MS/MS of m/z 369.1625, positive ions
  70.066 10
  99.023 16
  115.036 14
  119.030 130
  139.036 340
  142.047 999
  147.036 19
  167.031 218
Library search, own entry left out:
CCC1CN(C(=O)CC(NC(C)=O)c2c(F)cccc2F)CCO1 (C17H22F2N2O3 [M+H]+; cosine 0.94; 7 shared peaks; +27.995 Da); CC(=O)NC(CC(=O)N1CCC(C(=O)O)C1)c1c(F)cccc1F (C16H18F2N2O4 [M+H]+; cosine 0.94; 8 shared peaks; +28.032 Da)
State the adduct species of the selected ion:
[M+H]+
Formula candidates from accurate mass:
C18H22F2N2O4 (+1.2 ppm), C19H23F3N2S (+4.9 ppm), C16H19F3N6O (-5.5 ppm), C18H25ClF4O (+6.0 ppm); 83 CHNOPSFCl formulas within 10 ppm
Molecular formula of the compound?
C18H22F2N2O4
What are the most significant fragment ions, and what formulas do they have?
167.031 C9H5F2O+, 142.047 C7H6F2N+, 139.036 C8H5F2+
Suggested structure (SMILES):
CC(=O)NC(CC(=O)N(CC(C)C(=O)O)C1CC1)c1c(F)cccc1F
MS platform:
Bruker timsTOF Pro 2
Energy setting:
60 eV
Collision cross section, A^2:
181.7
